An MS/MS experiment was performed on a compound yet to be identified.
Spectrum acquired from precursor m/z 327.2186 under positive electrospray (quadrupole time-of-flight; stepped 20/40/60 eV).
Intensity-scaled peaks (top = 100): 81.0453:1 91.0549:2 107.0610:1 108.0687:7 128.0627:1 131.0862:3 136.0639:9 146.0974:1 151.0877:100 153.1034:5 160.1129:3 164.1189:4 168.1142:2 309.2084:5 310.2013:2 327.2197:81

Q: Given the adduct [M+H]+, what is the neutral mass? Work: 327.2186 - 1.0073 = 326.2113 Da.
10 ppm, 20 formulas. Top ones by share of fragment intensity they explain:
C16H27FN4O2 -1.5 ppm, 95%
C19H26N4O +2.0 ppm, 99%
C17H31N2O2P -3.0 ppm, 91%
C18H31ClN2O -3.6 ppm, 86%
C16H30N4OS -8.3 ppm, 95%
Best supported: C19H26N4O, mass error +2.0 ppm, RDBE 9.
Annotated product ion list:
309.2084 C19H25N4+, loss of water (H2O)
164.1189 C9H14N3+, loss of C10H13NO
160.1129 C11H14N+, loss of C8H13N3O
153.1034 C8H13N2O+, loss of C11H14N2
151.0877 C8H11N2O+, loss of C11H16N2
136.0639 C7H8N2O+, loss of C12H19N2
108.0687 C6H8N2+, loss of C13H19N2O
Output: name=1-[(3R,4R)-1-[1-methyl-5-(propan-2-yl)-1H-pyrazole-3-carbonyl]-4-phenylpyrrolidin-3-yl]methanamine; formula=C19H26N4O; smiles=c1ccc(C2CN(C(=O)c3cc(C(C)C)n(C)n3)CC2CN)cc1
